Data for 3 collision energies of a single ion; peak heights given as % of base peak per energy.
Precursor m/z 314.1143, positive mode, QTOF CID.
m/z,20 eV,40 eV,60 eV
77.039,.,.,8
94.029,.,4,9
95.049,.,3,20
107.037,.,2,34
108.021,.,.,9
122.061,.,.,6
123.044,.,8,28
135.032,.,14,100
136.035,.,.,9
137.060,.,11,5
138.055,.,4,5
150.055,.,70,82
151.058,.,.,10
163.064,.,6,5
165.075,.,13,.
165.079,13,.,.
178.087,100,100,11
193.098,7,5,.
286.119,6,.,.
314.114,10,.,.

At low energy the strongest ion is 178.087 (C10H12NO2+), but at high energy 135.032 (C7H5NO2+) outgrows it.
Which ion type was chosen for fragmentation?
[M+H]+
Label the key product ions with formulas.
178.087 C10H12NO2+; 165.079 C9H11NO2+; 150.055 C8H8NO2+; 137.060 C8H9O2+; 135.032 C7H5NO2+; 123.044 C7H7O2+; 107.037 C6H5NO+; 95.049 C6H7O+
Candidate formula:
C16H15N3O4
Deduced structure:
COc1ccc2c(c1)N(Cc1nc(-c3ccco3)no1)CCO2
